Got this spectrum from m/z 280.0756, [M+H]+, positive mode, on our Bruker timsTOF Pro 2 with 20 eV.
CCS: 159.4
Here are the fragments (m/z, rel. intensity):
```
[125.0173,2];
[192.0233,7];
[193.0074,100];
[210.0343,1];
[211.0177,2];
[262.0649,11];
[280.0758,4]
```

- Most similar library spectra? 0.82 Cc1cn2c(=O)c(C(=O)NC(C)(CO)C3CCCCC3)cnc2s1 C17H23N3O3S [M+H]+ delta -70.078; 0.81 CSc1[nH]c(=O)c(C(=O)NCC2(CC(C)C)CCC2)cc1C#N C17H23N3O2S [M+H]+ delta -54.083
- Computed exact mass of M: 279.0678
- Which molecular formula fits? C12H13N3O3S
- Elemental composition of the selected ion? C12H14N3O3S+
- Formula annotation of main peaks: 262.0649 C12H12N3O2S+; 193.0074 C8H5N2O2S+; 192.0233 C8H6N3OS+
- Predicted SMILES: C=CC(CO)NC(=O)c1cnc2sc(C)cn2c1=O
- Which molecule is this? N-(1-hydroxybut-3-en-2-yl)-2-methyl-5-oxo-5H-[1,3]thiazolo[3,2-a]pyrimidine-6-carboxamide
